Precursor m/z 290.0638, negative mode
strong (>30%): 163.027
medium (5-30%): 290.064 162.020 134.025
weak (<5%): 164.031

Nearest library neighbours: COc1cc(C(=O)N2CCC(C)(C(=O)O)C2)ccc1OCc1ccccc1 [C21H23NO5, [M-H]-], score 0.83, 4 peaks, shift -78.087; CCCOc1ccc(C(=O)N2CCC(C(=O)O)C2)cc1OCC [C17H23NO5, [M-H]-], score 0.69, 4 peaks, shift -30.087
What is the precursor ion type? [M-H]-
Which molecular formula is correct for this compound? C15H11F2NO3
What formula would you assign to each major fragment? 163.027 C8H5NO3-; 162.020 C8H4NO3-; 134.025 C7H4NO2-
Molecular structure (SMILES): O=C1COc2cccc(OCc3ccc(F)c(F)c3)c2N1
Which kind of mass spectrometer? Bruker timsTOF Pro 2
Energy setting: 20 eV
Collision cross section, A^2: 161.9
